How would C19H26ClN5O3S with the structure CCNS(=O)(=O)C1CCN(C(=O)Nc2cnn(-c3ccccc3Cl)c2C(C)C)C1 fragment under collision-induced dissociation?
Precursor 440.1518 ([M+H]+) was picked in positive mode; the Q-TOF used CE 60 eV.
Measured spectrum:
220.0278;100 [C10H7ClN3O+] 262.0749;61 [C13H13ClN3O+] 169.0769;31 [C11H9N2+] 185.0604;26 138.0113;19 158.0483;16 219.0694;16 177.0230;15 184.0966;13 165.0228;13 212.0825;13 [C12H10N3O+] 192.0379;12
CCS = 204.5
